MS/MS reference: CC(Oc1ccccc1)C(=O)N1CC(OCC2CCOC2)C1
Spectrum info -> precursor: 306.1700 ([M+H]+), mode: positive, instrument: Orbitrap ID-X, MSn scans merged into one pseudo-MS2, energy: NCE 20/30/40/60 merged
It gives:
{51.0229, 59}[C4H3+]  {55.0541, 8}[C4H7+]  {56.0254, 14}[C3H4O+]  {56.0493, 23}[C3H6N+]  {57.0571, 13}[C3H7N+]  {67.0540, 12}[C5H7+]  {74.0599, 9}[C3H8NO+]  {77.0384, 66}[C6H5+]  {83.0489, 11}[C5H7O+]  {85.0521, 9}[C4H7NO+]  {85.0646, 29}[C5H9O+]  {91.0540, 11}[C7H7+]  {93.0697, 24}[C7H9+]  {95.0489, 40}[C6H7O+]  {103.0540, 11}[C8H7+]  {121.0647, 72}[C8H9O+]  {127.0752, 10}[C7H11O2+]  {184.1334, 15}[C10H18NO2+]  {306.1702, 100}[C17H24NO4+]
